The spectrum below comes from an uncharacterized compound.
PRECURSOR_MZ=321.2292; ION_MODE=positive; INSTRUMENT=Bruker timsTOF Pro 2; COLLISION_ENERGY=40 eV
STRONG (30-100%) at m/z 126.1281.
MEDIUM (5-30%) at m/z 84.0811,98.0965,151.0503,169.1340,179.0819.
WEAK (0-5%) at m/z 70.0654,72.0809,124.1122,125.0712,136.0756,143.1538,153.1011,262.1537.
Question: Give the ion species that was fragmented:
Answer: [M+H]+
Question: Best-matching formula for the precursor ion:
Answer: C17H29N4O2+
Question: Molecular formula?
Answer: C17H28N4O2
Question: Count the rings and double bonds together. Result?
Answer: 6
Question: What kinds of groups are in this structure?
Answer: tertiary amine; urea; pyridine; piperidine
Question: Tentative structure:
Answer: CCCN1CCC(NC(=O)NCc2ccnc(OCC)c2)CC1
